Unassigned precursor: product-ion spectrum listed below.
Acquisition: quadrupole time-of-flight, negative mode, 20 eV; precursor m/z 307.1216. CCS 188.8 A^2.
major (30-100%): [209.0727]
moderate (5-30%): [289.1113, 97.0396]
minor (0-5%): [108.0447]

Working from [M-H]-: M = 307.1216 + 1.0073 = 308.1289 Da.
Of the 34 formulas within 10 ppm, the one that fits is C14H17FN4O3 (+1.3 ppm, RDBE 8).
Breaking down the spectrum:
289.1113 C14H14FN4O2-, loss of water (H2O)
209.0727 C10H10FN2O2-, loss of C4H6N2O
97.0396 C4H5N2O-, loss of C10H11FN2O2
Verdict: Cc1noc(CC2(O)CCCN(C(=O)c3cc(F)c[nH]3)C2)n1 (formula C14H17FN4O3).
